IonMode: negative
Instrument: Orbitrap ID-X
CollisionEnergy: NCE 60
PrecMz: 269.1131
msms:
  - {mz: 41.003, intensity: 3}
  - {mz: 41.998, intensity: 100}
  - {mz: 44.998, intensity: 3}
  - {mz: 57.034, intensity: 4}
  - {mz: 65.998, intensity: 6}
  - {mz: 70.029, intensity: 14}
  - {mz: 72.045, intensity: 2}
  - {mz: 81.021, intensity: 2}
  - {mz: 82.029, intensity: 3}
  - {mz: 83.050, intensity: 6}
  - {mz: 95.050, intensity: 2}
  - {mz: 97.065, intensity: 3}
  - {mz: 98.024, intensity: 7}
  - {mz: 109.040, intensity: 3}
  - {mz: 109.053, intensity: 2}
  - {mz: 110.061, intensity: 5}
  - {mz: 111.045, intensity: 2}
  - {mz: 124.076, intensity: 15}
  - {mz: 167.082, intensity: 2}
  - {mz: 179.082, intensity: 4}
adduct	[M-H]-
formula	C12H18N2O5
precursor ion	C12H17N2O5-
smiles	CC(C)c1onc(C)c1C(=O)NCC(C)(O)C(=O)O
name	2-hydroxy-2-methyl-3-{[3-methyl-5-(propan-2-yl)-1,2-oxazol-4-yl]formamido}propanoic acid
